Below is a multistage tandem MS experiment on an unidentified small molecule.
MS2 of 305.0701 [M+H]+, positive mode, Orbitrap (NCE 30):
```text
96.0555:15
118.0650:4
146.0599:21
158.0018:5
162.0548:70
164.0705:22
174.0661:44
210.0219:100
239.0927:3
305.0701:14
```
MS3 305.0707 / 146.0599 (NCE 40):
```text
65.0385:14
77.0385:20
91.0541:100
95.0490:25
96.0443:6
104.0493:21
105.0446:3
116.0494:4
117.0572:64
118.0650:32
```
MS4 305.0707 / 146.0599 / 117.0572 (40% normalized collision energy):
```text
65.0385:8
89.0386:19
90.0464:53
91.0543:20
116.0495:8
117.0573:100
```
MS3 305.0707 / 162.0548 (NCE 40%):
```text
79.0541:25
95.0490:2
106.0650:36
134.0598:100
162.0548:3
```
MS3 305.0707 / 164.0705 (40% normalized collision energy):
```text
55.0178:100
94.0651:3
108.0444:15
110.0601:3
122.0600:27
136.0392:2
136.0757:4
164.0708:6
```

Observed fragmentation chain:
C13H13N4O3S+, minus C4H5N3O2S gives C9H8NO+, minus CHO gives C8H7N+
1. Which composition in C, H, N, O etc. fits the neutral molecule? C13H12N4O3S
2. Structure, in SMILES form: c12cc(S(=O)(=O)Nc3cccnn3)ccc1NC(=O)CC2
